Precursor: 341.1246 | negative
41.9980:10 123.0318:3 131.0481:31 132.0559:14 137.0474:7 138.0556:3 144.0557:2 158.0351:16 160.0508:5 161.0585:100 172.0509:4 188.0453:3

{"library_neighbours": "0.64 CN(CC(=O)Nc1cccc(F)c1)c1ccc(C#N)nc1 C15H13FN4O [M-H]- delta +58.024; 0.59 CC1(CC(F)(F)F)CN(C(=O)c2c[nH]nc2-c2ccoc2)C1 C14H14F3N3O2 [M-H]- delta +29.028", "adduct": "[M-H]-", "neutral_mass": "342.1328", "candidate_formulas": "C19H25Cl2F (+0.4 ppm), C14H22ClF3N2O2 (-0.9 ppm), C15H26ClF2O2P (-2.4 ppm), C17H18N4O4 (-2.7 ppm), C9H20ClFN8O3 (-3.6 ppm); 32 CHNOPSFCl formulas within 5 ppm", "formula": "C17H18N4O4", "fragments": "161.0585 C8H7N3O-; 158.0351 C8H4N3O-; 132.0559 C7H6N3-; 131.0481 C7H5N3-; 41.9980 CNO-", "diagnostic_ions": "41.9980 = cyanate", "smiles": "Cc1cc(=O)c(OCC(=O)Nc2ccc3nc(CO)[nH]c3c2)cn1C", "instrument": "Orbitrap ID-X", "collision_energy": "NCE 60"}
